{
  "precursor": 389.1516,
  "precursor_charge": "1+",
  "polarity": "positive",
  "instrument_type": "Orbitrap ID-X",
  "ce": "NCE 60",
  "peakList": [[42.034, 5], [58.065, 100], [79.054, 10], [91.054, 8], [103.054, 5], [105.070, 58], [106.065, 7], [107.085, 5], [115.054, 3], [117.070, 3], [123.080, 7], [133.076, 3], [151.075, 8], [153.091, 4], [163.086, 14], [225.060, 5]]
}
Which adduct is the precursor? [M+H]+
How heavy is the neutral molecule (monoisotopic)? 388.1457
Characteristic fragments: 91.054 = benzyl/tropylium
Write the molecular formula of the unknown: C20H24N2O4S
Please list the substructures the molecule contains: amide, methoxy, aniline nitrogen, sulfonamide, benzene ring
Can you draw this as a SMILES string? COc1c(C)cc(S(=O)(=O)Nc2ccc(CC(=O)NC3CC3)cc2)cc1C
